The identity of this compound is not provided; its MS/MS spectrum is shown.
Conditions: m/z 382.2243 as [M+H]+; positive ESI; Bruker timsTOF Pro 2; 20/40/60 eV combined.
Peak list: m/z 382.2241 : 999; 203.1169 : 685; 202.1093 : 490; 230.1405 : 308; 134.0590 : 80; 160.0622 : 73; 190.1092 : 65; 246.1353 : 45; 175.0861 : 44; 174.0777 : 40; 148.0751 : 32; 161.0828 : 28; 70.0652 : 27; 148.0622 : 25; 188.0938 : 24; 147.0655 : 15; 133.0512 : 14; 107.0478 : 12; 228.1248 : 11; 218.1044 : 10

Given [M+H]+, one obtains M = 382.2243 - 1.0073 = 381.2170 Da.
We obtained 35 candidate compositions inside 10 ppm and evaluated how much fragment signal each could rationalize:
C21H27N5O2 +1.4 ppm, 100%
C19H32N3O3P -2.9 ppm, 100%
C16H28ClN9 +3.7 ppm, 99%
C19H26F3N5 +7.9 ppm, 100%
C16H25F2N9 -8.1 ppm, 100%
Equally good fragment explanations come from C21H27N5O2 and C19H26F3N5. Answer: C21H27N5O2, with +1.4 ppm error and RDBE 11.
Identify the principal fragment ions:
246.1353 C12H16N5O+, loss of C9H12O
230.1405 C12H16N5+, loss of C9H12O2
202.1093 C10H12N5+, loss of C11H16O2
190.1092 C9H12N5+, loss of C12H16O2
174.0777 C8H8N5+, loss of C13H20O2
160.0622 C7H6N5+, loss of C14H22O2
Conclusion: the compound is Cc1ccc(C)c(OCC(O)Cn2cnc3c(N4CCCC4)ncnc32)c1C, formula C21H27N5O2.
Be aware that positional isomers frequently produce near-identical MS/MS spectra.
